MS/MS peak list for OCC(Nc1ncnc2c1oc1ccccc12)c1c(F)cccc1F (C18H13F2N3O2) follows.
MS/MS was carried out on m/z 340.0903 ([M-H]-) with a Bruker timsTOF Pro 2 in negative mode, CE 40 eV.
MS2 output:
93.0154; 30 | 113.0212; 91 | 142.0289; 48 | 169.0407; 100 | 263.0607; 6 | 269.0577; 4 | 270.0664; 6 | 290.0725; 10
